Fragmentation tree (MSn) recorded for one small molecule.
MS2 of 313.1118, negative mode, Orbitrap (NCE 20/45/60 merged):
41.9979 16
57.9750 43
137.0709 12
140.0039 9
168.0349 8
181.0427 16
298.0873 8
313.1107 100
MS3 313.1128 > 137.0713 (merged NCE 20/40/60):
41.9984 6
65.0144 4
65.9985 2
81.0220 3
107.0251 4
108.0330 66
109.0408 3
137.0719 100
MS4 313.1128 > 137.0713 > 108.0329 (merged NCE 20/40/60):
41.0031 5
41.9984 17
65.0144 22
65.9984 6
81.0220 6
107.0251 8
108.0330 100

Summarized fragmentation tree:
C16H17N4OS- -(C9H8N2S)-> C7H9N2O- -(C2H5)-> C5H4N2O-
Q: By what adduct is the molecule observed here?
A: [M-H]-
Q: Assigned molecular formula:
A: C16H18N4OS
Q: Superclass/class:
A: Organoheterocyclic compounds / Benzimidazoles
Q: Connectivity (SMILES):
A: CCCc1cc(=O)nc(SCc2nc3ccccc3n2C)[nH]1
